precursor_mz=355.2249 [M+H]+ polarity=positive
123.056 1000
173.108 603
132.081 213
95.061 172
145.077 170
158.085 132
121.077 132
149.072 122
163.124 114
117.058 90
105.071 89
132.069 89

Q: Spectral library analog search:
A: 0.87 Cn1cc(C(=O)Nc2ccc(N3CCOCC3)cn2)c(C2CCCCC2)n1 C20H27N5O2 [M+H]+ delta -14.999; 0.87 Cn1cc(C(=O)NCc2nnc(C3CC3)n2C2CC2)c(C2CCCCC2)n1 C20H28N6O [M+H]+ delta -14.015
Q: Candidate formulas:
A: C16H27FN6O2 (-0.9 ppm), C19H26N6O (+2.3 ppm), C23H30O3 (-5.3 ppm), C17H36Cl2N2O (-8.0 ppm), C12H31N6O4P (+9.0 ppm); 34 CHNOPSFCl formulas within 10 ppm
Q: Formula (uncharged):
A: C19H26N6O
Q: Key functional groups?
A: amide, pyrrolidine, pyrazole
Q: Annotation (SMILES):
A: Cn1cc(C(=O)N2CCCC2c2ccc(N)nn2)c(C2CCCCC2)n1
Q: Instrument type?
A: Bruker timsTOF Pro 2
Q: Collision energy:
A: 60 eV
Q: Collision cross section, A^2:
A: 192.5
